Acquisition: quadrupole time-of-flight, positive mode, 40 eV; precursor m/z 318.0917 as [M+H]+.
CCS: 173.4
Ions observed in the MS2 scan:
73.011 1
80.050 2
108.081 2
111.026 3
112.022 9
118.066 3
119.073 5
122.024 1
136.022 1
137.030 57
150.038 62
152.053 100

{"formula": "C15H15N3O3S", "smiles": "n1c(C)csc1C(NC(=O)c1cccc(C(=O)O)n1)C1CC1"}
